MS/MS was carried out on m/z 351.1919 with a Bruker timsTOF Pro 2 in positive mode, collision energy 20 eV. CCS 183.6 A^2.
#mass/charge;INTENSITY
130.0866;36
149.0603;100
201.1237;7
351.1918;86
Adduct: [M+H]+
Provide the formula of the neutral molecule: C18H26N2O5
Fragment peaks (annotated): 201.1237 C9H17N2O3+; 149.0603 C9H9O2+; 130.0866 C6H12NO2+
Rings/DBs: 7
Please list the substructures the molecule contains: amide; alcohol; tertiary amine; benzene ring; pyrrolidine
Assigned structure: CCN(Cc1ccc2c(c1)OCCO2)C(=O)CN1CC(O)CC1CO
